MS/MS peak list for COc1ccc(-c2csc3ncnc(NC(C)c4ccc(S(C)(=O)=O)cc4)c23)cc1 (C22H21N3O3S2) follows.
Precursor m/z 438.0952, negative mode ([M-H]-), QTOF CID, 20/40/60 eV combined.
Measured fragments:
155.0166 -> 3.3 C7H7O2S-
240.0235 -> 3.5 C12H6N3OS-
344.0861 -> 6.0 C20H14N3OS-
345.0586 -> 19.0
360.0823 -> 79.5
408.0490 -> 5.9 C20H14N3O3S2-
423.0727 -> 10.8 C21H17N3O3S2-
438.0956 -> 100.0 C22H20N3O3S2-
CCS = 203.5
